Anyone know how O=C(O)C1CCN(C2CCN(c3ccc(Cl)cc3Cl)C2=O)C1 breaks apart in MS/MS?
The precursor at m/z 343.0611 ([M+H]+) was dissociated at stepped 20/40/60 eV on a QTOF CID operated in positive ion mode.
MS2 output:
[96.081, 42],[108.081, 28],[111.000, 72],[124.077, 225],[138.011, 33],[139.019, 31],[142.087, 455],[154.087, 41],[173.988, 999],[214.954, 25],[325.051, 255],[343.061, 604]
